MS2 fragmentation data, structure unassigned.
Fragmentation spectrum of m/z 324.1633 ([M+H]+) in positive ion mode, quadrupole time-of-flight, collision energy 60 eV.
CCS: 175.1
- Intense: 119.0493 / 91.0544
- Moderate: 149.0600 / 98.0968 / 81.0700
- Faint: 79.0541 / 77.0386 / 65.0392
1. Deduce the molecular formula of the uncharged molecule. C17H25NO3S
2. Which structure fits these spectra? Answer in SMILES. C(C)(NC1CCCCC1S(=O)CC)c1ccc2c(c1)OCO2
